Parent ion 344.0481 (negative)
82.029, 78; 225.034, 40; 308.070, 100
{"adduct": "[M+Cl]-", "formula": "C13H15N3O4S", "rdbe": "8", "smiles": "Cc1cc(C(=O)NCCc2ccc(S(N)(=O)=O)cc2)no1", "instrument": "Orbitrap ID-X", "collision_energy": "merged NCE 15/20/60"}
